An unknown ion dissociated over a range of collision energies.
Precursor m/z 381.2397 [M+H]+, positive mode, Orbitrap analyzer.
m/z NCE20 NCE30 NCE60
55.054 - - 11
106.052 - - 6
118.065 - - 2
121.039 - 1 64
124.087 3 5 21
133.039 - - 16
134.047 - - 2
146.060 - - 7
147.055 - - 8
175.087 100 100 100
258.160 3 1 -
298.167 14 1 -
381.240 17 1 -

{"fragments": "298.167 C16H20N5O+; 175.087 C10H11N2O+; 133.039 C7H5N2O+; 124.087 C6H10N3+; 121.039 C6H5N2O+; 55.054 C4H7+", "formula": "C21H28N6O", "smiles": "O=C(c1ccc(NCC2CC2)nc1)N1CCCCC1c1nnc2n1CCCC2"}
